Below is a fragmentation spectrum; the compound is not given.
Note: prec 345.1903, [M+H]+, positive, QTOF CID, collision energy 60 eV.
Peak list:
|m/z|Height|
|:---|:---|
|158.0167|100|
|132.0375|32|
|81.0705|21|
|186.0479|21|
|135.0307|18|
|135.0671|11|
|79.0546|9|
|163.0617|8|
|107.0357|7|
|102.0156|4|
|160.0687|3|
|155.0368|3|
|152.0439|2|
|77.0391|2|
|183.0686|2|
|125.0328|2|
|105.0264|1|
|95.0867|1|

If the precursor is [M+H]+, then M = 345.1903 - 1.0073 = 344.1830 Da.
Got 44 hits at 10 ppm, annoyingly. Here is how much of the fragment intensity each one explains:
C11H21FN10O2 -0.8 ppm, 100%
C13H24F4N4O2 -1.5 ppm, 80%
C16H23F3N4O +1.8 ppm, 100%
C19H22F2N4 +5.1 ppm, 89%
Same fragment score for C16H23F3N4O and C11H21FN10O2; reported formula C16H23F3N4O (error +1.8 ppm, RDBE 6).
Here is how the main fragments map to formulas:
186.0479 C7H6F2N3O+, loss of C9H18FN
163.0617 C7H7N4O+, loss of C9H17F3
158.0167 C5H2F2N3O+, loss of C11H22FN
81.0705 C6H9+, loss of C10H15F3N4O
79.0546 C6H7+, loss of C10H17F3N4O
The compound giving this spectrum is 3-[1-ethyl-5-(trifluoromethyl)-1H-pyrazol-4-yl]-1-(octahydro-1H-inden-5-yl)urea, C16H23F3N4O, SMILES N(C(=O)Nc1cnn(CC)c1C(F)(F)F)C1CCC2CCCC2C1.
